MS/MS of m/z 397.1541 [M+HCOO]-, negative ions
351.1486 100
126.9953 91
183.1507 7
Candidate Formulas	C18H25ClN2O3 (+1.5 ppm), C16H27ClF2N2S (+2.1 ppm), C16H30ClO4P (-3.2 ppm), C13H22F6N2O2 (-7.5 ppm); 59 CHNOPSFCl formulas within 10 ppm
Formula	C18H25ClN2O3
Neutral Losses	CH2O2 (formic acid from the adduct) to 351.1486
Rdbe	7
Smiles	CC(C)CNC(=O)C1CCCN(C(=O)COc2ccc(Cl)cc2)C1
Name	1-[2-(4-chlorophenoxy)acetyl]-N-(2-methylpropyl)piperidine-3-carboxamide
Instrument	Bruker timsTOF Pro 2
Collision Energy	20 eV
Ccs	196.4
